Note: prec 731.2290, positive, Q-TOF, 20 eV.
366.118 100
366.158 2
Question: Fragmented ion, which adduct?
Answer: [2M+H]+
Question: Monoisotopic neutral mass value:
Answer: 365.1100
Question: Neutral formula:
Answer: C16H14F3N5O2
Question: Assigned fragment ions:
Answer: 366.118 C16H15F3N5O2+
